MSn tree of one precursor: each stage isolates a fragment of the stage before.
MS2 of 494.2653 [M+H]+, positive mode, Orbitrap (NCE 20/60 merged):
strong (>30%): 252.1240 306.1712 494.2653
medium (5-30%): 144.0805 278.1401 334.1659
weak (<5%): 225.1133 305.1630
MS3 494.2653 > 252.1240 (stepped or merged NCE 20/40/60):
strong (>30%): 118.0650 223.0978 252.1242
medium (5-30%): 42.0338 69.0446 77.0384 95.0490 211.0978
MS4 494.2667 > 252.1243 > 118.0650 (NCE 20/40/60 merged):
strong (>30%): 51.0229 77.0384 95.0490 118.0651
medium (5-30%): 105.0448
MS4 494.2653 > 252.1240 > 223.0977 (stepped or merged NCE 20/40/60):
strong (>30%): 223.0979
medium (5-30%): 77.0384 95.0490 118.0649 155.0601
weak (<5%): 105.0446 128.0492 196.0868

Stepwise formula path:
C29H32N7O+ -(C15H18N2O)-> C14H14N5+ -(C6H6N4)-> C8H8N+
C29H32N7O+ -(C15H18N2O)-> C14H14N5+ -(CH3N)-> C13H11N4+
{"formula": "C29H31N7O", "smiles": "Cc1nnc(N2CCC(C(=O)NCCc3c[nH]c4ccccc34)CC2)c2nn(-c3ccccc3)c(C)c12", "name": "1-{3,4-DIMETHYL-2-PHENYL-2H-PYRAZOLO[3,4-D]PYRIDAZIN-7-YL}-N-[2-(1H-INDOL-3-YL)ETHYL]PIPERIDINE-4-CARBOXAMIDE"}
